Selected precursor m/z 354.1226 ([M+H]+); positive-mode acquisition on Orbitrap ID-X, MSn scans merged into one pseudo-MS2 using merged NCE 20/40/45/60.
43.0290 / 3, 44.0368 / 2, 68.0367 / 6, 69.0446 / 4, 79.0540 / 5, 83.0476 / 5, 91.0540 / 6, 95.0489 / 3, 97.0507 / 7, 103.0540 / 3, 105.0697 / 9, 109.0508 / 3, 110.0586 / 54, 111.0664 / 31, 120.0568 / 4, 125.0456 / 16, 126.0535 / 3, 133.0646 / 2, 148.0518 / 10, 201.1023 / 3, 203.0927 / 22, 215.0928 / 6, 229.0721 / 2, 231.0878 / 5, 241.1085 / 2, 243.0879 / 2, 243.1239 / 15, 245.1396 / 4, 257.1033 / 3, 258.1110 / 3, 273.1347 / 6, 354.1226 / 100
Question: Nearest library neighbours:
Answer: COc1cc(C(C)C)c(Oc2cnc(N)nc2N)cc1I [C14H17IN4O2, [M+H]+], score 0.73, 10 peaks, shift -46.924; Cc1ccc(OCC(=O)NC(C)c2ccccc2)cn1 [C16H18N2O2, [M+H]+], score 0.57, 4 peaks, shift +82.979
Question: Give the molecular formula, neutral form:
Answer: C14H19N5O4S
Question: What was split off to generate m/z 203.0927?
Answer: C4H9NO3S
Question: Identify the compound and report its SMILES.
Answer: COc1cc(C(C)C)c(Oc2cnc(N)nc2N)cc1S(N)(=O)=O
Question: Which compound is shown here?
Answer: Gefapixant
